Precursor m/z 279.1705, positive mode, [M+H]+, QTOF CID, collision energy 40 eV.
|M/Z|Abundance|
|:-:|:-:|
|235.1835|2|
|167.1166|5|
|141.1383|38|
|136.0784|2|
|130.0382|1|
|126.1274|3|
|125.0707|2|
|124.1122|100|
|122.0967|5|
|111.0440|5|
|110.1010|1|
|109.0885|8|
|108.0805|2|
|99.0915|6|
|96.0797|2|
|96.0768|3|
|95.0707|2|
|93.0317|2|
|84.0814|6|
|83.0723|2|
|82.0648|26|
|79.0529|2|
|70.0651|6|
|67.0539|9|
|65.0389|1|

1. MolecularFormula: C15H22N2O3
2. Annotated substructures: carboxylic acid; amide; tertiary amine; pyrrolidine
3. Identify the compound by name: 1-[(1-cyclopropyl-4-methylpyrrolidin-3-yl)carbamoyl]cyclopent-3-ene-1-carboxylic acid
4. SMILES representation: CC1CN(C2CC2)CC1NC(=O)C1(C(=O)O)CC=CC1
